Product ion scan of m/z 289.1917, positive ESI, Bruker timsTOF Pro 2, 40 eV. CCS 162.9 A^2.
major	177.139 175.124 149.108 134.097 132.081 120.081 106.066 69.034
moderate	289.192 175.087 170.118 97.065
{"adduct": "[M+H]+", "formula": "C17H24N2O2", "name": "2-(oxolan-3-yl)-1-(4-phenyl-1,4-diazepan-1-yl)ethan-1-one", "smiles": "O=C(CC1CCOC1)N1CCCN(c2ccccc2)CC1"}
